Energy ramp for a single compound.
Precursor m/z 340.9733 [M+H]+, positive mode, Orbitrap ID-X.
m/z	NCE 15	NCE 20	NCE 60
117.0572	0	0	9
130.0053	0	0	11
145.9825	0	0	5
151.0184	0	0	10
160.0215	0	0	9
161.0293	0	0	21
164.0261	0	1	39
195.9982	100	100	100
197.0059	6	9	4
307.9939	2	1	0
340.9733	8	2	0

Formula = C14H10Cl2N2S2
Smiles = Clc1ccc(SCC#CCSc2ccc(Cl)cn2)nc1
